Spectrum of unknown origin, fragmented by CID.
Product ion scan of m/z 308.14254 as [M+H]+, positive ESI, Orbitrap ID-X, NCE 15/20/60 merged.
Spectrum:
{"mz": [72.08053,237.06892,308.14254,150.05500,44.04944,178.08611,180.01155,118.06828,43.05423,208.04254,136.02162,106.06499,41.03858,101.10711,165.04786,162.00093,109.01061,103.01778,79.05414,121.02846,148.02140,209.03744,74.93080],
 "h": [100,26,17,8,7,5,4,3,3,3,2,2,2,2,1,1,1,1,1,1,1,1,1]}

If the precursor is [M+H]+, then M = 308.14254 - 1.0073 = 307.1353 Da.
5 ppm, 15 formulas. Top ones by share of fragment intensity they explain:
C15H21N3O2S -0.6 ppm, 100%
C9H20F3N3O5 -0.8 ppm, 84%
C13H23FNO4P +1.3 ppm, 82%
C13H15F2N7 -1.4 ppm, 83%
C15H18F5N -2.2 ppm, 81%
Alternative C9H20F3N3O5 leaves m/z 178.08611 unexplained; C15H21N3O2S annotates it as C10H12NO2+.
Top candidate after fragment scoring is C15H21N3O2S at -0.6 ppm with RDBE 7.
Major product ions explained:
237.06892 C11H13N2O2S+, loss of C4H9N
180.01155 C8H6NO2S+, loss of C7H16N2
178.08611 C10H12NO2+, loss of C5H10N2S
150.05500 C8H8NO2+, loss of C7H14N2S
72.08053 C4H10N+, loss of C11H12N2O2S
44.04944 C2H6N+, loss of C13H16N2O2S
Parts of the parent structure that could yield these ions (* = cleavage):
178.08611 *CN(*)c1ccc(C(=O)OCC)cc1
Taken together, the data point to ethyl 4-(5-propyl-2-thioxo-1,3,5-triazinan-1-yl)benzoate (C15H21N3O2S; CCCN1CNC(=S)N(c2ccc(C(=O)OCC)cc2)C1).
